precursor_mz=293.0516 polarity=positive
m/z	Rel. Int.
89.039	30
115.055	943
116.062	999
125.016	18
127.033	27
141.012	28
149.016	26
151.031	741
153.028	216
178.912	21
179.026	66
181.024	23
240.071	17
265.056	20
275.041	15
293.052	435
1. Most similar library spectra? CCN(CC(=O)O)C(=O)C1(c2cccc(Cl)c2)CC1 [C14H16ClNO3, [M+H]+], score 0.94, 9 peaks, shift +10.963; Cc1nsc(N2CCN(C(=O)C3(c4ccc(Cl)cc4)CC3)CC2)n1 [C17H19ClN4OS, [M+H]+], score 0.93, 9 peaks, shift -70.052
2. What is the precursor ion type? [M+H]+
3. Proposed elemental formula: C14H13ClN2OS
4. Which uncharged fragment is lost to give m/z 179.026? C4H6N2S
5. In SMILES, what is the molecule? Cc1csc(NC(=O)C2(c3ccc(Cl)cc3)CC2)n1
6. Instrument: Bruker timsTOF Pro 2
7. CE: stepped 20/40/60 eV
8. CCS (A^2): 167.0
